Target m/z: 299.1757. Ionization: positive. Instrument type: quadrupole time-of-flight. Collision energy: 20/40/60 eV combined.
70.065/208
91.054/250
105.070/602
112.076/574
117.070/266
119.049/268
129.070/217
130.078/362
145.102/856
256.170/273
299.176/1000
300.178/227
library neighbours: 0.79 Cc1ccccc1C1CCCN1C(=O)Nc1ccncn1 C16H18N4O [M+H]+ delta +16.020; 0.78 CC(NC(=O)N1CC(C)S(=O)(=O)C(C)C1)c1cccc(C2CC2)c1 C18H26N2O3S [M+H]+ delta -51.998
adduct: [M+H]+
candidate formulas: C18H22N2O2 (+1.0 ppm), C13H25F3N2S (-2.1 ppm), C15H26ClF3 (+3.1 ppm), C17H27ClO2 (-5.1 ppm); 25 CHNOPSFCl formulas within 10 ppm
formula: C18H22N2O2
fragments: 129.070 C10H9+, 112.076 C6H10NO+, 91.054 C7H7+, 70.065 C4H8N+
diagnostic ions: 91.054 = benzyl/tropylium
smiles: CC(=O)NCCC(=O)NC(C)Cc1ccc2ccccc2c1
name: 3-acetamido-N-[1-(naphthalen-2-yl)propan-2-yl]propanamide
